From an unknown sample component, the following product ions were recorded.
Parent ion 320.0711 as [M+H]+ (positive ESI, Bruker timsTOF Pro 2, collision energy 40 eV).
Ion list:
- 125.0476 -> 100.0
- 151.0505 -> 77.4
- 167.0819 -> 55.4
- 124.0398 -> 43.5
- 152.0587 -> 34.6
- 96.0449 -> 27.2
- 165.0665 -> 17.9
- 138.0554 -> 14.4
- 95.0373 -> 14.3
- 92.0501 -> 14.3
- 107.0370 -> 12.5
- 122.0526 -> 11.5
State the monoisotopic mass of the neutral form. 319.0627
Formula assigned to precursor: C14H14N3O4S+
Which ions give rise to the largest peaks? 125.0476 C6H7NO2+, 124.0398 C6H6NO2+, 96.0449 C5H6NO+
Assignment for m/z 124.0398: C6H6NO2+
Which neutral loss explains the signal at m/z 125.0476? C8H7N2O2S
Give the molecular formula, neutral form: C14H13N3O4S
In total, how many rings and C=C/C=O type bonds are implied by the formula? 10
Which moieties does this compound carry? methoxy, pyridine, thiophene
Annotated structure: c1(OC)c(OC)ccnc1Cn1nc(-c2cccs2)oc1=O
